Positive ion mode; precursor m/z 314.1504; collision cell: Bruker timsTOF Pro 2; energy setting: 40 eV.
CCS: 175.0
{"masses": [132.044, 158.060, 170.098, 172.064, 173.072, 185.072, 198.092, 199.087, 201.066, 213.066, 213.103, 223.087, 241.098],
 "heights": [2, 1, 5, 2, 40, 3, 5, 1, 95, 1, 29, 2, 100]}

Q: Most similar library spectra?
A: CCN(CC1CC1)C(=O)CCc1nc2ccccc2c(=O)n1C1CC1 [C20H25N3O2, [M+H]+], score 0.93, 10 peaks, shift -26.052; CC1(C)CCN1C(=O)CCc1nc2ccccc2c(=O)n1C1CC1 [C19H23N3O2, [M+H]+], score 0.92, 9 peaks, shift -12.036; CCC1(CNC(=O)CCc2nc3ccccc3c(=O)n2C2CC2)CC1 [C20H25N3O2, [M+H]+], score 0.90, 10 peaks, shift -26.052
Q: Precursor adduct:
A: [M+H]+
Q: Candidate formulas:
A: C10H19N9OS (-0.7 ppm), C17H19N3O3 (+1.5 ppm), C14H26ClF2NS (-3.6 ppm), C15H16FN7 (-6.4 ppm), C12H25F2N3S2 (-8.5 ppm); 34 CHNOPSFCl formulas within 10 ppm
Q: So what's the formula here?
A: C17H19N3O3
Q: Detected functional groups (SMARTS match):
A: amide, alcohol, benzene ring, pyrimidine
Q: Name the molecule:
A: 3-cyclopropyl-2-[3-(3-hydroxyazetidin-1-yl)-3-oxopropyl]-3,4-dihydroquinazolin-4-one
Q: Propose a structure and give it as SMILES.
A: O=C(CCc1nc2ccccc2c(=O)n1C1CC1)N1CC(O)C1
